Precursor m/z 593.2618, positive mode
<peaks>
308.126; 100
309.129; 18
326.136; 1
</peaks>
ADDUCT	[2M+Na]+
FORMULA	C17H19NO3
INSTRUMENT	Bruker timsTOF Pro 2
COLLISION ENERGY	20 eV
CCS	290.1
